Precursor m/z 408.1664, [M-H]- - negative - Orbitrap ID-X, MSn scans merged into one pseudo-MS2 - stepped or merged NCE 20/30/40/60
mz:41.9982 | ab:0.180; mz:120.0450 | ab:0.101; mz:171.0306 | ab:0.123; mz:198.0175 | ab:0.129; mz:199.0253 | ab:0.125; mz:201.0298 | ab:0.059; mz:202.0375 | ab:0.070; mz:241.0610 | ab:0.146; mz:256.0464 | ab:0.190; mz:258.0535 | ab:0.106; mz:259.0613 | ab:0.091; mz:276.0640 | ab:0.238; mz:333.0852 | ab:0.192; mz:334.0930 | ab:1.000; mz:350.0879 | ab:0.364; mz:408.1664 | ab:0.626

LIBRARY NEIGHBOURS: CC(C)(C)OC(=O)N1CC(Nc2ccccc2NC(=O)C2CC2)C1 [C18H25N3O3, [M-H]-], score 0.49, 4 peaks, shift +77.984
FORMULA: C21H23N5O4
GROUPS: amide; aniline nitrogen; benzene ring
SMILES: CCOc1cc(Nc2nc(=O)[nH]nc2C)c(OCC)cc1NC(=O)c1ccccc1
